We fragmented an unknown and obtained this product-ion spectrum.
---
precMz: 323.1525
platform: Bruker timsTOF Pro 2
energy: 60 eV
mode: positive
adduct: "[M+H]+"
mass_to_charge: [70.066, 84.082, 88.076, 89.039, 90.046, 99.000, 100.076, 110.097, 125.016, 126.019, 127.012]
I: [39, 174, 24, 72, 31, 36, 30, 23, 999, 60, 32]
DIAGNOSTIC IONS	125.016 = chlorobenzyl, 84.082 = tetrahydropyridinium (piperidine type), 70.066 = pyrrolinium (proline/pyrrolidine immonium)
FORMULA	C17H23ClN2O2
NAME	2-(4-chlorophenyl)-1-[4-(3-hydroxypyrrolidin-1-yl)piperidin-1-yl]ethan-1-one
SMILES	N1(C(=O)Cc2ccc(Cl)cc2)CCC(N2CCC(O)C2)CC1
